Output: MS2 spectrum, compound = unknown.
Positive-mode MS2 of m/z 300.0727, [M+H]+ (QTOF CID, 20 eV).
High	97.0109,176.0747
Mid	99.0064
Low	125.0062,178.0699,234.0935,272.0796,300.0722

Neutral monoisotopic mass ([M+H]+): 300.0727 - 1.0073 = 299.0654 Da
formula_candidates=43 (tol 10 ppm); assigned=C13H17NO3S2; error=+1.5 ppm; rdbe=6
Product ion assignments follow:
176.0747 C7H14NO2S+, loss of C6H4OS
125.0062 C6H5OS+, loss of C7H13NO2S
97.0109 C5H5S+, loss of C8H13NO3S
Possible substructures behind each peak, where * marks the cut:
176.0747 *N(C1CC1)C1CCS(=O)(=O)C1
125.0062 *C(=O)Cc1cccs1
97.0109 *Cc1cccs1
The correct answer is N-cyclopropyl-N-(1,1-dioxo-1lambda6-thiolan-3-yl)-2-(thiophen-2-yl)acetamide, C13H17NO3S2, SMILES O=C(Cc1cccs1)N(C1CC1)C1CCS(=O)(=O)C1.
